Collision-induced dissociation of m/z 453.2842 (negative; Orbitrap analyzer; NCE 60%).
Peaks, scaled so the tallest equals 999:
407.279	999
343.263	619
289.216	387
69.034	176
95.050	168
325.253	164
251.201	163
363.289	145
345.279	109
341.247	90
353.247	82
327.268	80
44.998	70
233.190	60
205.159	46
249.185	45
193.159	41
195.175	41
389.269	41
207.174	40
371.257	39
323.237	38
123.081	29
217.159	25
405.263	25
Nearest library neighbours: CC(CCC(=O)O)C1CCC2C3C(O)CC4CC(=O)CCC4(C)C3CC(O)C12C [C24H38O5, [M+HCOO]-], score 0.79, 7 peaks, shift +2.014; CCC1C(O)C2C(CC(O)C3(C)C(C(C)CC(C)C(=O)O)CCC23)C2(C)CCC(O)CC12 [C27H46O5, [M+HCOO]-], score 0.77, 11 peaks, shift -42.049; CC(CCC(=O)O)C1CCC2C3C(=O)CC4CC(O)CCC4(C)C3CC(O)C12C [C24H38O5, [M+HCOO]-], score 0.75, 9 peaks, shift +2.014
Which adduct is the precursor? [M+HCOO]-
Monoisotopic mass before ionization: 408.2876
Formula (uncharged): C24H40O5
Give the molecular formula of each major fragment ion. 407.279 C24H39O5-; 363.289 C23H39O3-; 343.263 C23H35O2-; 325.253 C23H33O-; 289.216 C19H29O2-; 251.201 C16H27O2-; 95.050 C6H7O-; 69.034 C4H5O-
List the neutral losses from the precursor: CH2O2 (formic acid from the adduct) to 407.279
Any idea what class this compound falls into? Steroids and steroid derivatives / Bile acids, alcohols and derivatives
Anyone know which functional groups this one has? carboxylic acid; alcohol; steroid-type tetracycle
Proposed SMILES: CC(CCC(=O)O)C1CCC2C3C(O)CC4CC(O)CCC4(C)C3CC(O)C12C
Q: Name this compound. cholic acid
Natural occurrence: Homo sapiens, Caenorhabditis elegans
